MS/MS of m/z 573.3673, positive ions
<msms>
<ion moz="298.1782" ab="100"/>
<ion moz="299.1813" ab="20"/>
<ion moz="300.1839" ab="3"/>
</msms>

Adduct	[2M+Na]+
Formula	C17H25NO2
Precursor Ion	C34H50N2NaO4+
Instrument	Bruker timsTOF Pro 2
Collision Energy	stepped 20/40/60 eV
Ccs	254.3
